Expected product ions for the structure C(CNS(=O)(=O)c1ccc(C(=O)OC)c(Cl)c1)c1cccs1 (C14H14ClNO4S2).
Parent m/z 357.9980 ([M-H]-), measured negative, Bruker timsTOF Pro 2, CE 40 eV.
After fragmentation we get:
mass=96.0050, height=8 = C5H4S-
mass=97.0124, height=32 = C5H5S-
mass=105.0348, height=7 = C7H5O-
mass=111.0009, height=37 = C6H4Cl-
mass=124.0230, height=3 = C6H6NS-
mass=125.0042, height=6
mass=133.0297, height=2 = C8H5O2-
mass=141.0118, height=26 = C7H6ClO-
mass=148.0405, height=13
mass=168.9939, height=4
mass=169.0064, height=21 = C8H6ClO2-
mass=184.0174, height=27
mass=185.0015, height=100
mass=232.9685, height=59 = C8H6ClO4S-
mass=247.9785, height=9 = C8H7ClNO4S-
